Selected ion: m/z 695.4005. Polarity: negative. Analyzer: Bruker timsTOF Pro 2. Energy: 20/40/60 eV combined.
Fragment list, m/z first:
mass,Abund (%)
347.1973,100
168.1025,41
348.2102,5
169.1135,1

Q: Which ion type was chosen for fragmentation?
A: [2M-H]-
Q: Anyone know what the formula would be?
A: C19H28N2O4
Q: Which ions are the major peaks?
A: 347.1973 C19H27N2O4-, 168.1025 C9H14NO2-
Q: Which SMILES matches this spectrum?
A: CC(C)(C)c1cnc(CCC(=O)N2C(C(=O)O)CC3CCCCC32)o1
Q: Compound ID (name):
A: 1-[3-(5-tert-butyl-1,3-oxazol-2-yl)propanoyl]-octahydro-1H-indole-2-carboxylic acid
